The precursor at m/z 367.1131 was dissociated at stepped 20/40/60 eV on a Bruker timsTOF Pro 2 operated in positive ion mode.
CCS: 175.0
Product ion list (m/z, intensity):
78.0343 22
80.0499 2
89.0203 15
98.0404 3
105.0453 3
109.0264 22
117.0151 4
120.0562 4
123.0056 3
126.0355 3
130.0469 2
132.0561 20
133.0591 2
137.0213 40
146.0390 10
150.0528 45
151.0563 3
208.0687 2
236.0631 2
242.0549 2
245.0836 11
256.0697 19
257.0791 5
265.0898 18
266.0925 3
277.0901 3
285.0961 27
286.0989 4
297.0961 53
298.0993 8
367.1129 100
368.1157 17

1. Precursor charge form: [M+H]+
2. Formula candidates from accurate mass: C12H22F3O7P (+0.8 ppm), C17H25ClF2S2 (+1.1 ppm), C15H13F3N6O2 (+1.7 ppm), C15H19ClN6OS (+7.8 ppm); 132 CHNOPSFCl formulas within 10 ppm
3. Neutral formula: C15H13F3N6O2
4. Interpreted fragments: 297.0961 C13H12F3N4O+; 285.0961 C12H12F3N4O+; 150.0528 C6H7F3N+
5. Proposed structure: FC(F)(F)C1(c2nc(-c3ccccn3)no2)CCN(Cc2cnon2)C1
